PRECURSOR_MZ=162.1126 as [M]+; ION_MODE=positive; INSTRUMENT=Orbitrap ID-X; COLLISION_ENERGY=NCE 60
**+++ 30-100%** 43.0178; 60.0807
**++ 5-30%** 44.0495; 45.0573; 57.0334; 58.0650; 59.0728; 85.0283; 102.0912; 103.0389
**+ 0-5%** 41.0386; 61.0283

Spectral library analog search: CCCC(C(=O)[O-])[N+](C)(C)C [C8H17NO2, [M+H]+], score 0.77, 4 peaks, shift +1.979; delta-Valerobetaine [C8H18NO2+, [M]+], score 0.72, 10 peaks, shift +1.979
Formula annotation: C7H16NO3+
Characteristic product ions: 85.0283 = acylcarnitine marker; 60.0807 = protonated trimethylamine; 58.0650 = dimethyliminium
Chemical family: Organic nitrogen compounds > Organonitrogen compounds > Quaternary ammonium salts
To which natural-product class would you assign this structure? Fatty acids > Fatty esters > Fatty acyl carnitines
Deduced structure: C[N+](C)(C)CC(O)CC(=O)O
What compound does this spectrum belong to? L-carnitine
Literature-reported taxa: Homo sapiens, Caenorhabditis elegans
